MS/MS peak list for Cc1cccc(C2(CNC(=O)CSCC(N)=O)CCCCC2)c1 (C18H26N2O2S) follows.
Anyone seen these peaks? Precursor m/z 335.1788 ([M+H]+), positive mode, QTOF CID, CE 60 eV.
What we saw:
77.0401 11 C6H5+
79.0555 11 C6H7+
95.0864 3 C7H11+
103.0552 11 C8H7+
104.0174 7 C3H6NOS+
105.0707 100 C8H9+
119.0862 2 C9H11+
CCS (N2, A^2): 185.8
